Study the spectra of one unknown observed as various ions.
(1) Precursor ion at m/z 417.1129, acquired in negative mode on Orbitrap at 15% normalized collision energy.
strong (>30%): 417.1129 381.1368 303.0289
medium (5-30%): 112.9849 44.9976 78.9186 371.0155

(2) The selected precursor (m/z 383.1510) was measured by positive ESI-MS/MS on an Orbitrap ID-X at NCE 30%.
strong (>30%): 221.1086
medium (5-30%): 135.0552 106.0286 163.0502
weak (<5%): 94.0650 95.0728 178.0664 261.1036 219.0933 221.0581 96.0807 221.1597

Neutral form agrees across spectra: 382.1435 from 417.1129 as [M+Cl]-, 382.1437 from 383.1510 as [M+H]+.
What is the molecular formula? C20H19FN4O3
Product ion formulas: from the [M+H]+ precursor, 221.1086 C12H14FN2O+; 163.0502 C8H7N2O2+; 135.0552 C7H7N2O+; 106.0286 C6H4NO+
Propose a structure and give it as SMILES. O=C(NCC(=O)N1CCC(c2noc3cc(F)ccc23)CC1)c1cccnc1
